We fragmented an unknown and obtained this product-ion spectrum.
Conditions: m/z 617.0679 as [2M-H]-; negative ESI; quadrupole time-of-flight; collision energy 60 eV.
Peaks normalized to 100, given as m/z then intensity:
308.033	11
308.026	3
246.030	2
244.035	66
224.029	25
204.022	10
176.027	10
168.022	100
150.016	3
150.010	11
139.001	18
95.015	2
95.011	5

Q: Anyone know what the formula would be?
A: C12H11ClF3NO3
Q: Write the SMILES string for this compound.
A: Cc1ccc(C(=O)NC(CC(=O)O)C(F)(F)F)cc1Cl
